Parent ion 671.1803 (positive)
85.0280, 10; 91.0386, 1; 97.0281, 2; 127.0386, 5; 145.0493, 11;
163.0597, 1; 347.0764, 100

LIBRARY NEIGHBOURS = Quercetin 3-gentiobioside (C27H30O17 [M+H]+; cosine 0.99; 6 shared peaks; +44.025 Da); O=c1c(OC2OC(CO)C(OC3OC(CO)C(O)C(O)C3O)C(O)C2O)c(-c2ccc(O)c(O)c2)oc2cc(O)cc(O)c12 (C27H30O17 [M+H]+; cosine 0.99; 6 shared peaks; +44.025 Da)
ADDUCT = [M+H]+
FORMULA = C29H34O18
SMILES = COc1cc(-c2oc3cc(O)c(OC)c(O)c3c(=O)c2OC2OC(COC3OC(CO)C(O)C(O)C3O)C(O)C(O)C2O)ccc1O
NAME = Spinacetin 3-gentiobioside
REPORTED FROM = Spinacia oleracea
INSTRUMENT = Orbitrap ID-X
COLLISION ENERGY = NCE 20
